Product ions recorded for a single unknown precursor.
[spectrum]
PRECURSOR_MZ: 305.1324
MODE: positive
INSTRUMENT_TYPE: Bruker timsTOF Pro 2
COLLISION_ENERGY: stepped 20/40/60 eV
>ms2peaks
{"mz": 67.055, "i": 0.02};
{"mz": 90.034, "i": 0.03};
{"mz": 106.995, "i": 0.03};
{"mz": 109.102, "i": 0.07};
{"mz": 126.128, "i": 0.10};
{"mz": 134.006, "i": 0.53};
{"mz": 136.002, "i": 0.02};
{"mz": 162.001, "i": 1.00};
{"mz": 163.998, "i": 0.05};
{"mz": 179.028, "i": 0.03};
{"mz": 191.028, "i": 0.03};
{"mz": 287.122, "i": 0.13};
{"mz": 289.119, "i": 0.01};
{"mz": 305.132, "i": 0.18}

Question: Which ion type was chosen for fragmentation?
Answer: [M+H]+
Question: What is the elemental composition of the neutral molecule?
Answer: C16H20N2O2S
Question: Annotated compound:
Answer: [1-(1,3-benzothiazole-6-carbonyl)-2-propylpyrrolidin-2-yl]methanol
Question: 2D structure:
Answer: CCCC1(CO)CCCN1C(=O)c1ccc2ncsc2c1
